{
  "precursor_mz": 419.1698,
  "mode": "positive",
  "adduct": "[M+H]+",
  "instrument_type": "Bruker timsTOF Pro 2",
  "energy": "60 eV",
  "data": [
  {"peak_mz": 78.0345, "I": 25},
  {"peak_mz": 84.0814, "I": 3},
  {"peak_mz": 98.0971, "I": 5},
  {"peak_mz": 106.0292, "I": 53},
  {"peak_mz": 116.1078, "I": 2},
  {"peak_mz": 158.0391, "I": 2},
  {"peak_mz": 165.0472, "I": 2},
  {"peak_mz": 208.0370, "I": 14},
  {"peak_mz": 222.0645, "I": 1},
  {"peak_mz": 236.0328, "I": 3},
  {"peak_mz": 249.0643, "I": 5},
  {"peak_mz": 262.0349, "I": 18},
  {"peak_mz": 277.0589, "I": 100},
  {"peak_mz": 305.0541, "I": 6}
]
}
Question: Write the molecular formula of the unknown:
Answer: C21H21F3N4O2
Question: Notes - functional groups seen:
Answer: amide; tertiary amine; benzene ring; pyridine; trifluoromethyl
Question: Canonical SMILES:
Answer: c1ccc(-c2cc(C(=O)N3CC(CN(C)C)C3)c3c(C)noc3n2)cc1C(F)(F)F
